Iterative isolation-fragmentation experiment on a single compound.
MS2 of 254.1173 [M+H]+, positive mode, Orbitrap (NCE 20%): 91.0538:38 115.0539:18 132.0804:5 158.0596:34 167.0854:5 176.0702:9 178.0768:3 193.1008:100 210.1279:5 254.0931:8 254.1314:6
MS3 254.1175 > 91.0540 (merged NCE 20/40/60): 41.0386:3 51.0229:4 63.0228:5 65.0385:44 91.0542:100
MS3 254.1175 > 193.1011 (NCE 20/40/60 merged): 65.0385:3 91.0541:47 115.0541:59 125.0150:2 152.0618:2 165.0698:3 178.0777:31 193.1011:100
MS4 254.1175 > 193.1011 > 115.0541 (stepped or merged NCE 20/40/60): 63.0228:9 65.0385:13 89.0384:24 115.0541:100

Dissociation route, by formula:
C16H16NO2+ -(C9H9NO2)-> C7H7+
C16H16NO2+ -(CH3NO2)-> C15H13+ -(C6H6)-> C9H7+
Deduce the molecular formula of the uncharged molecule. C16H15NO2
Enter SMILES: O=C1NC(C(c2ccccc2)c2ccccc2)CO1
